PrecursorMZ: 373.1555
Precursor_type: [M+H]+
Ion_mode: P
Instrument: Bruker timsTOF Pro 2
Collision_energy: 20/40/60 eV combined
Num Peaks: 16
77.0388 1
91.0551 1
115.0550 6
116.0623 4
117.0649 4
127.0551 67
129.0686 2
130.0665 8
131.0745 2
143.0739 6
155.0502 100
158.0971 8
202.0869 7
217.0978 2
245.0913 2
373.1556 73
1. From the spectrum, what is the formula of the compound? C23H20N2O3
2. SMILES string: O=C(c1cccc2ccccc12)N1CCc2c(cccc2N2CCOC2=O)C1
3. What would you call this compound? 3-[2-(naphthalene-1-carbonyl)-1,2,3,4-tetrahydroisoquinolin-5-yl]-1,3-oxazolidin-2-one
